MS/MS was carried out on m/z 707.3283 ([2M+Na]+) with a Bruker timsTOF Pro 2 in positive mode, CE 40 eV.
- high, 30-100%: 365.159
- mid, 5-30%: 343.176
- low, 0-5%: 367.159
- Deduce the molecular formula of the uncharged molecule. C18H22N4O3
- Major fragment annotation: 365.159 C18H22N4NaO3+
